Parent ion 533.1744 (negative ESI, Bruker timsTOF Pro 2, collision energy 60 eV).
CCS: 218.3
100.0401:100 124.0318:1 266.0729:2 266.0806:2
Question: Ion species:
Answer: [2M-H]-
Question: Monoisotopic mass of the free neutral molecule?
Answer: 267.0907
Question: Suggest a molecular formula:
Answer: C13H14FNO4
Question: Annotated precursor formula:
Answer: C26H27F2N2O8-
Question: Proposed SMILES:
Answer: COc1ccc(CC(=O)NC2(C(=O)O)CC2)cc1F
